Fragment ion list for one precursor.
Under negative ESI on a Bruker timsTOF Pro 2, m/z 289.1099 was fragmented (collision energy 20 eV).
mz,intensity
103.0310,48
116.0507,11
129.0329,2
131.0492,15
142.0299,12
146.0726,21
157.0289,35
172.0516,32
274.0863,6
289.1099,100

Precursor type [M-H]-; M(neutral) = 289.1099 + 1.0073 = 290.1172 Da.
30 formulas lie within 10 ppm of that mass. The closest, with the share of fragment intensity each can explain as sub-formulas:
C9H16ClFN8 +0.4 ppm, 100%
C17H14N4O +1.4 ppm, 100%
C14H15FN4O2 -2.5 ppm, 100%
C12H14F4N4 +5.9 ppm, 81%
Tied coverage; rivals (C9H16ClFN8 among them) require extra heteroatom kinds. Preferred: C17H14N4O, +1.4 ppm, RDBE 13.
Reading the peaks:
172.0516 C9H6N3O-, loss of C8H7N
157.0289 C8H3N3O-, loss of C9H10N
146.0726 C8H8N3-, loss of C9H5NO
142.0299 C9H4NO-, loss of C8H9N3
103.0310 C6H3N2-, loss of C11H10N2O
Assign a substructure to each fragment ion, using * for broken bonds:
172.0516 *C(=O)CN(C)c1ccc(C#N)nc1
157.0289 *C(=O)CN(*)c1ccc(C#N)nc1
146.0726 *CN(C)c1ccc(C#N)nc1
142.0299 *C(=O)Nc1cccc(C#C)c1
The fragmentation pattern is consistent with C#Cc1cccc(NC(=O)CN(C)c2ccc(C#N)nc2)c1, formula C17H14N4O.
